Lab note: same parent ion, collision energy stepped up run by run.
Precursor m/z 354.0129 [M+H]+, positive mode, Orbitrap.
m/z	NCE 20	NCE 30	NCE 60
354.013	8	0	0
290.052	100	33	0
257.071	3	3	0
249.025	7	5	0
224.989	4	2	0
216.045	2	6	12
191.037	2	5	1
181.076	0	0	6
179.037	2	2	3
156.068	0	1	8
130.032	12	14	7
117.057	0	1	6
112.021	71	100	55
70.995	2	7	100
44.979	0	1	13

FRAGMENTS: 112.021 C5H6NS+
FORMULA: C14H12ClN3O2S2
SMILES: Cc1nc(CS(=O)(=O)c2nccn2-c2cccc(Cl)c2)cs1
